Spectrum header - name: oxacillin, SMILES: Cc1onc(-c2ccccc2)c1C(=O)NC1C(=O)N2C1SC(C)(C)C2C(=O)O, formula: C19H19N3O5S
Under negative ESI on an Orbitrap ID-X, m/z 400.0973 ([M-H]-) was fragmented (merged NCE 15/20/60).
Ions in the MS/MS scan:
{41.9981, 13%}
{71.9909, 2%}
{74.9905, 4%}
{82.0294, 3%}
{83.0134, 2%}
{225.0661, 3%}
{259.0534, 100%}
{356.1059, 8%}
